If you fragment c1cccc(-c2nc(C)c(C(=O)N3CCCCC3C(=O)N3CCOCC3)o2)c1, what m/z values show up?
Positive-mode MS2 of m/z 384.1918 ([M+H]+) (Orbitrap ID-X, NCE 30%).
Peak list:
384.1920:4[C21H26N3O4+] 297.1240:9[C17H17N2O3+] 269.1288:100[C16H17N2O2+] 186.0551:85[C11H8NO2+] 160.0756:2[C10H10NO+] 158.0601:3[C10H8NO+]
